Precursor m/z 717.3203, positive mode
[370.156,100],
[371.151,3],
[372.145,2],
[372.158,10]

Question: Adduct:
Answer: [2M+Na]+
Question: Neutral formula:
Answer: C18H25N3O2S
Question: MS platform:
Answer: Bruker timsTOF Pro 2
Question: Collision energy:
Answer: 20 eV
Question: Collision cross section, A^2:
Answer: 264.9
